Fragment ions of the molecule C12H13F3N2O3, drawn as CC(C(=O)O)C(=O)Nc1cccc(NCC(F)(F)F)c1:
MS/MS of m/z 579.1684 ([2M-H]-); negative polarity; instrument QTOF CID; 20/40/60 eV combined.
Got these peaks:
189.0651 100
245.0911 43
289.0806 38
169.0588 11
119.0617 6
225.0847 2
Ion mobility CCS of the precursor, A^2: 215.6
